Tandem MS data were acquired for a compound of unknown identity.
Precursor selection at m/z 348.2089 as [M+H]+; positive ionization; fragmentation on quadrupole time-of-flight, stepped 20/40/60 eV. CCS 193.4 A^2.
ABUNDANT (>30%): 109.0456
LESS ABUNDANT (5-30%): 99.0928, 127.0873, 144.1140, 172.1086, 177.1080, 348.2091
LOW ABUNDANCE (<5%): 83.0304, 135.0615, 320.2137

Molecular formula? C19H26FN3O2
Any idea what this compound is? N-[cyclopentyl(4-fluorophenyl)methyl]-2-(4-methyl-3-oxopiperazin-1-yl)acetamide
Can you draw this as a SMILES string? CN1CCN(CC(=O)NC(c2ccc(F)cc2)C2CCCC2)CC1=O
